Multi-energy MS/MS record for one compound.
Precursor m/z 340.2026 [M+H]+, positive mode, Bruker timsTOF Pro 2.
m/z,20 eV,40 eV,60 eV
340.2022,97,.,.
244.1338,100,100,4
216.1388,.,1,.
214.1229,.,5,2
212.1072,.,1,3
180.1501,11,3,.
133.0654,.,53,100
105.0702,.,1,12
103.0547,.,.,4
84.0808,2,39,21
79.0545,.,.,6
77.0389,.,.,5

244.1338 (C15H18NO2+) rules the low-energy spectrum, and 133.0654 (C9H9O+) rules the high-energy one.
Exercise: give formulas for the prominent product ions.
244.1338 C15H18NO2+; 180.1501 C10H18N3+; 133.0654 C9H9O+; 105.0702 C8H9+; 84.0808 C5H10N+
Provide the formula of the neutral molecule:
C20H25N3O2
Deduced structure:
Cc1cc(C)n(CC2CCCN2C(=O)Cc2ccc3c(c2)CCO3)n1
